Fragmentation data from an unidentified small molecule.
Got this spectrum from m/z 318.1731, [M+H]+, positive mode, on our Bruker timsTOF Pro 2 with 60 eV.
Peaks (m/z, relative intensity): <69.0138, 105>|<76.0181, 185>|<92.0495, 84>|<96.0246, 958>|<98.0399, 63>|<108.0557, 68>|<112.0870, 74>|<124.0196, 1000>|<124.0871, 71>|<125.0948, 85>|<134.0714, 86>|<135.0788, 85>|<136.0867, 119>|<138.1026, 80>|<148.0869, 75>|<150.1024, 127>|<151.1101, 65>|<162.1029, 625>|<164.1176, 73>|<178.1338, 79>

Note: [M+H]+ assumed; M = 318.1731 - 1.0073 = 317.1658 Da.
Accurate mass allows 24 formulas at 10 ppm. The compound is C16H20FN5O (+2.0 ppm, 9 rings plus double bonds).
With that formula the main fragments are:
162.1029 C9H12N3+, loss of C7H9FN2O
150.1024 C8H12N3+, loss of C8H9FN2O
136.0867 C7H10N3+, loss of C9H11FN2O
134.0714 C7H8N3+, loss of C9H13FN2O
124.0196 C6H3FNO+, loss of C10H18N4
96.0246 C5H3FN+, loss of C11H18N4O
76.0181 C5H2N+, loss of C11H19FN4O
Likely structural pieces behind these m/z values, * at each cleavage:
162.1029 *CCCC(*)c1n[nH]c(C(C)C)n1
150.1024 *CCC(*)c1n[nH]c(C(C)C)n1
136.0867 *CC(*)c1n[nH]c(C(C)C)n1
134.0714 *CC(*)c1n[nH]c(C(C)C)n1
With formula C16H20FN5O, the structure that explains the spectrum is n1[nH]c(C(C)C)nc1C1CCCCN1C(=O)c1ccncc1F.
